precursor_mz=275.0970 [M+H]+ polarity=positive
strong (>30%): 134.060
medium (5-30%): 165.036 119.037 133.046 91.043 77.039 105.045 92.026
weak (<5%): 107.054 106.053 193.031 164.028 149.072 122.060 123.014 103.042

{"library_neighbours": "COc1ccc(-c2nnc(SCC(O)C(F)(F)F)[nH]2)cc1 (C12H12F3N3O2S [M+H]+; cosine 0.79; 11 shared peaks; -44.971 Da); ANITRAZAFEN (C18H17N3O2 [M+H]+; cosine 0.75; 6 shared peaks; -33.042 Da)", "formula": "C13H14N4OS", "smiles": "COc1ccc(-c2nnc(SCCCC#N)[nH]2)cc1", "name": "4-{[5-(4-methoxyphenyl)-4H-1,2,4-triazol-3-yl]sulfanyl}butanenitrile", "instrument": "Bruker timsTOF Pro 2", "collision_energy": "60 eV"}
